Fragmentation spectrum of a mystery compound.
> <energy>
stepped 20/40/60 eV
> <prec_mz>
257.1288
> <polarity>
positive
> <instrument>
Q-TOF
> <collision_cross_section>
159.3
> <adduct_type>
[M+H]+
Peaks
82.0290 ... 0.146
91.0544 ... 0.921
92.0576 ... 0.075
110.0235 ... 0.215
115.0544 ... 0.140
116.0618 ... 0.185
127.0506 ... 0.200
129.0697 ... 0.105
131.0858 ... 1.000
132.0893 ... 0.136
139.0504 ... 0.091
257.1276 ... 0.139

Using [M+H]+, the arithmetic 257.1288 - 1.0073 gives 256.1215 Da for M.
10 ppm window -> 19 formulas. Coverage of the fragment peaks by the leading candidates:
C6H18FN6O2P +0.9 ppm, 80%
C15H16N2O2 +1.4 ppm, 100%
C12H17FN2O3 -3.1 ppm, 92%
C8H13FN8O +7.4 ppm, 80%
Top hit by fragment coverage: C15H16N2O2 [+1.4 ppm, RDBE 9]
Reading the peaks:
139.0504 C6H7N2O2+, loss of C9H10
131.0858 C10H11+, loss of C5H6N2O2
129.0697 C10H9+, loss of C5H8N2O2
127.0506 C5H7N2O2+, loss of C10H10
116.0618 C9H8+, loss of C6H9N2O2
115.0544 C9H7+, loss of C6H10N2O2
110.0235 C5H4NO2+, loss of C10H13N
91.0544 C7H7+, loss of C8H10N2O2; benzyl/tropylium
82.0290 C4H4NO+, loss of C11H13NO
Cleavage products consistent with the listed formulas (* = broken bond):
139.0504 *C(*)NC(=O)c1cc(C)no1
131.0858 *C(c1ccccc1)C1CC1
129.0697 *C(c1ccccc1)C1CC1
127.0506 *NC(=O)c1cc(C)no1
Formula C15H16N2O2 - structure Cc1cc(C(=O)NC(c2ccccc2)C2CC2)on1.
